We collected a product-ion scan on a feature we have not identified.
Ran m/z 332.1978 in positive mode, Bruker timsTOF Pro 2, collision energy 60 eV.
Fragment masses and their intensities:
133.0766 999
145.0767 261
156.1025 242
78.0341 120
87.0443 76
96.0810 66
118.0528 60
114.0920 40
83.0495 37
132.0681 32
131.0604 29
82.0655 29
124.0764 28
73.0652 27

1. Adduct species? [M+H]+
2. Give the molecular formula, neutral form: C18H25N3O3
3. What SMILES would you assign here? COC(=O)CCN(Cc1c(C)nc2ccccn12)C1CCOCC1
